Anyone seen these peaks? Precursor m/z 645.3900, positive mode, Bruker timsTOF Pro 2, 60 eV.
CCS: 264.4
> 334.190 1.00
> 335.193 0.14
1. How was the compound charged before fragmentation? [2M+Na]+
2. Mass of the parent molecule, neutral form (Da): 311.1998
3. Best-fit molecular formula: C19H25N3O
